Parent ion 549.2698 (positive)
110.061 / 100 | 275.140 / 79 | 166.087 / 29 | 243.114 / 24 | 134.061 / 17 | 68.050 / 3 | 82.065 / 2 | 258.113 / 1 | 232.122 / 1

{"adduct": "[2M+H]+", "formula": "C15H18N2O3", "groups": "ester; methoxy; aniline nitrogen; benzene ring", "smiles": "COC(=O)c1ccc(NCc2c(C)noc2C)c(C)c1", "name": "methyl 4-{[(3,5-dimethyl-1,2-oxazol-4-yl)methyl]amino}-3-methylbenzoate", "instrument": "Bruker timsTOF Pro 2", "collision_energy": "stepped 20/40/60 eV"}
